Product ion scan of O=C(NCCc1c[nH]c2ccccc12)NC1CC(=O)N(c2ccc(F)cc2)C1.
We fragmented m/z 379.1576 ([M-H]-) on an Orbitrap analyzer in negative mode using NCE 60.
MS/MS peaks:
Tall, above 30% of base peak: 176.051, 159.092. Medium, 5-30%: 146.040, 142.066, 59.024, 41.998.
